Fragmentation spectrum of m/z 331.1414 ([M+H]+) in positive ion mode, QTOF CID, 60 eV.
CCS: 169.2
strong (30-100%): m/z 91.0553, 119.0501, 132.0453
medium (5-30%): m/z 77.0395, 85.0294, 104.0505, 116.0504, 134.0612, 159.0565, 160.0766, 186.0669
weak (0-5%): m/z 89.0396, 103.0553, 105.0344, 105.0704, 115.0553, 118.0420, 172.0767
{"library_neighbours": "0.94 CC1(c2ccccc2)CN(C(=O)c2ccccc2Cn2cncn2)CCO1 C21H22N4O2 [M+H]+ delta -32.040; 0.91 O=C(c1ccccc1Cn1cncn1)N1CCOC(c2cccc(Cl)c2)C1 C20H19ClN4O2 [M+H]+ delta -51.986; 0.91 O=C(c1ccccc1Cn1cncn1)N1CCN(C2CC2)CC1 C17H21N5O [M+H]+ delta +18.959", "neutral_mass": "330.1328", "candidate_formulas": "C10H20F2N4O6 (-2.9 ppm), C16H18N4O4 (+4.0 ppm), C13H20ClFN6O (-9.1 ppm); 57 CHNOPSFCl formulas within 10 ppm", "formula": "C16H18N4O4", "precursor_ion": "C16H19N4O4+", "diagnostic_ions": "91.0553 = benzyl/tropylium; 77.0395 = phenyl", "smiles": "O=C(O)CC1CN(C(=O)c2ccccc2Cn2cncn2)CCO1"}
